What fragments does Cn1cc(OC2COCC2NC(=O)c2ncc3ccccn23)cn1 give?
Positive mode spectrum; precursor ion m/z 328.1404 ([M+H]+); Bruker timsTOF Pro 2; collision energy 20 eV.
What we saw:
Tall:
145.0404 [C8H5N2O+],328.1414 [C16H18N5O3+]
Medium:
119.0610 [C7H7N2+],162.0670 [C8H8N3O+],167.0823 [C8H11N2O2+],310.1308 [C16H16N5O2+]
Short:
137.0717 [C7H9N2O+],149.0717 [C8H9N2O+],200.0826 [C11H10N3O+],210.0882 [C9H12N3O3+],230.0930 [C12H12N3O2+],284.1149 [C14H14N5O2+]
